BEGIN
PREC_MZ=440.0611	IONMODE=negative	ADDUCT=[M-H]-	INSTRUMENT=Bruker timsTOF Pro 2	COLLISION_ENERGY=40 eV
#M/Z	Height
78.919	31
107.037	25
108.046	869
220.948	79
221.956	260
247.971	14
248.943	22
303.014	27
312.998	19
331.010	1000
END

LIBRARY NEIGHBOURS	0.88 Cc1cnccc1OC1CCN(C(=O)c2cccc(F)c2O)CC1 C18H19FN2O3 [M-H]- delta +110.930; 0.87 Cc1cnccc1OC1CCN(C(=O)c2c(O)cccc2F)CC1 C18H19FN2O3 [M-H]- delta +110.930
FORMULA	C21H20BrN3O3
DIAGNOSTIC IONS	78.919 = bromide
RDBE	13
GROUPS	amide; benzene ring; pyridine; piperidine; aryl bromide
SMILES	Cc1ccc(OC2CCN(C(=O)c3c(O)cnc4c(Br)cccc34)CC2)nc1
